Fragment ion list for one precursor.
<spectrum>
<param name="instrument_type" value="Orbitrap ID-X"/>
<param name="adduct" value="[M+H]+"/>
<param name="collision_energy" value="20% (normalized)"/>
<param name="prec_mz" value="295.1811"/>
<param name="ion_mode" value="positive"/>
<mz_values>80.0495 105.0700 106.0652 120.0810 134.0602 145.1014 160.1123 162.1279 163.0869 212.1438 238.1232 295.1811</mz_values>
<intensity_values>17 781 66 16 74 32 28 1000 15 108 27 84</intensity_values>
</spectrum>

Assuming [M+H]+, what neutral mass results? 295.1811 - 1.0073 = 294.1738 Da.
There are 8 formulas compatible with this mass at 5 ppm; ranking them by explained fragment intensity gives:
C19H22N2O +2.1 ppm, 100%
C16H23FN2O2 -1.8 ppm, 94%
C9H20F2N8O +3.4 ppm, 50%
C9H23FN8S -4.1 ppm, 50%
Taking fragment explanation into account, C19H22N2O ranks highest (+2.1 ppm; RDBE 10).
Subformula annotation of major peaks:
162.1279 C11H16N+, loss of C8H7NO
145.1014 C11H13+, loss of C8H10N2O
134.0602 C8H8NO+, loss of C11H15N
106.0652 C7H8N+, loss of C12H15NO
105.0700 C8H9+, loss of C11H14N2O
Proposed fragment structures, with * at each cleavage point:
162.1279 *N(Cc1ccccc1C)C1CC1
134.0602 *C(=O)c1[nH]ccc1C1CC1
106.0652 *c1[nH]ccc1C1CC1
105.0700 *Cc1ccccc1C
What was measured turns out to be Cc1ccccc1CN(C(=O)c1[nH]ccc1C1CC1)C1CC1, i.e. C19H22N2O.
